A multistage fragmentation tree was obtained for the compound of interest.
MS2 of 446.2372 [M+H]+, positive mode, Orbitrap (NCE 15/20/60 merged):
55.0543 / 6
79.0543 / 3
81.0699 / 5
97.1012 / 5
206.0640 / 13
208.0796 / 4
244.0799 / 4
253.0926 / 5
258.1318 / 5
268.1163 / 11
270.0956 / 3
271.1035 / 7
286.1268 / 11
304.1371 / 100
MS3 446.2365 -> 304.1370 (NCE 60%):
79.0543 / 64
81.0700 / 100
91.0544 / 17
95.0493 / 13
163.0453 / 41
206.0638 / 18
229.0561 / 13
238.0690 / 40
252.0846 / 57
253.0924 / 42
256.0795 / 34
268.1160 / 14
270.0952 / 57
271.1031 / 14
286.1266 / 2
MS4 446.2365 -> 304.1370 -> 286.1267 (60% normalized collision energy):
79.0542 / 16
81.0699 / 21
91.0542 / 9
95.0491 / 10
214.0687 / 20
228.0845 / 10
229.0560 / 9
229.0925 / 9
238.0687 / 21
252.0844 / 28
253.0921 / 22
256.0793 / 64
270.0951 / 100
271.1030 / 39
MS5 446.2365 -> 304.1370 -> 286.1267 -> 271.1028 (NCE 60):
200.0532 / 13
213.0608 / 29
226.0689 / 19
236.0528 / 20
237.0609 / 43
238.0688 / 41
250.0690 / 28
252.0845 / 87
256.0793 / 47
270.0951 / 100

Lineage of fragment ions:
C25H36NO4S+ -(C8H14O2)-> C17H22NO2S+ -(H2O)-> C17H20NOS+ -(CH3)-> C16H17NOS+
- What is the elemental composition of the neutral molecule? C25H35NO4S
- Enter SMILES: CC1CCC(C(=O)N(c2cc(C#CC(C)(C)C)sc2C(=O)O)C2CCC(O)CC2)CC1
- Which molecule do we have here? Lomibuvir
